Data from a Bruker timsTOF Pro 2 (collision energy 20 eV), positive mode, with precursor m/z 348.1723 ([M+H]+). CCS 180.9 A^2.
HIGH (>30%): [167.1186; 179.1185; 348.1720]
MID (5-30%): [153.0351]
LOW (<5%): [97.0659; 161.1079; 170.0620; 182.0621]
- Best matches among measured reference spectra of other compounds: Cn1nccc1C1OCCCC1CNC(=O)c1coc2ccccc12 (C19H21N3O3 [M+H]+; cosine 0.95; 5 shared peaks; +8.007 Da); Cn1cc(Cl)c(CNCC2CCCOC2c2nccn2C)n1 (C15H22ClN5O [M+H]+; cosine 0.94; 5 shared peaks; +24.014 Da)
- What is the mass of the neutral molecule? 347.1645
- Proposed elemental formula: C18H22FN3O3
- Annotate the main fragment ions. 179.1185 C10H15N2O+, 153.0351 C8H6FO2+
- Give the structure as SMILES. c1(OC)cccc(C(=O)NCC2CCCOC2c2ccnn2C)c1F
